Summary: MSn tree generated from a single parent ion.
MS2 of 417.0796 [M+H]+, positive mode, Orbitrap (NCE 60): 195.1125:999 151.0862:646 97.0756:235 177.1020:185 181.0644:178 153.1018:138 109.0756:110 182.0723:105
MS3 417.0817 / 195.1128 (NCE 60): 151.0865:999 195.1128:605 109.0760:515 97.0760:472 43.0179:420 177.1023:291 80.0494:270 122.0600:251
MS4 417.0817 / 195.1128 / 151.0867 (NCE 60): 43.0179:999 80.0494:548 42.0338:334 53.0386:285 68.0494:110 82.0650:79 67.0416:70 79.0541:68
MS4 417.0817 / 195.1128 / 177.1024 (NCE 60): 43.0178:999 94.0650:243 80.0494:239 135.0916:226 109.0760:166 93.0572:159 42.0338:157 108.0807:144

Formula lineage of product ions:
C20H22BrN2O3+, minus C10H7BrO gives C10H15N2O2+, minus C2H4O gives C8H11N2O+
C20H22BrN2O3+, minus C10H7BrO gives C10H15N2O2+, minus H2O gives C10H13N2O+
Q: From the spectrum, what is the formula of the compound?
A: C20H21BrN2O3
Q: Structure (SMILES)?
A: CC(=O)c1c(C)nn(CC(O)COc2ccc3cc(Br)ccc3c2)c1C
